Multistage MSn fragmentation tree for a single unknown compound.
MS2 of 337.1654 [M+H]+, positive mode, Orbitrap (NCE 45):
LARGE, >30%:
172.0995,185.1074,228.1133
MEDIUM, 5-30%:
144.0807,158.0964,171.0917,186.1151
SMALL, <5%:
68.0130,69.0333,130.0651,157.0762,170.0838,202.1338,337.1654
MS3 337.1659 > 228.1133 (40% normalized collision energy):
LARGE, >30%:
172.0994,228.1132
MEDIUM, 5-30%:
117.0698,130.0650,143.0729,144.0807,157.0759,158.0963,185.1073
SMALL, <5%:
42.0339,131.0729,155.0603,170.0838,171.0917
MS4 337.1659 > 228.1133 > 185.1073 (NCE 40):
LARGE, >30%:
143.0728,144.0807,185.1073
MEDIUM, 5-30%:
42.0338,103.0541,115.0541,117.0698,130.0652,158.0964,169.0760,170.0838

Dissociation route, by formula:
C19H21N4O2+ -(C6H7NO)-> C13H14N3O+ -(CHNO)-> C12H13N2+
- State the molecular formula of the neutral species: C19H20N4O2
- Assigned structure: Cn1nccc1-c1ccc(CCNC(=O)c2cc(C3CC3)on2)cc1
- Common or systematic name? 5-cyclopropyl-N-{2-[4-(1-methyl-1H-pyrazol-5-yl)phenyl]ethyl}-1,2-oxazole-3-carboxamide
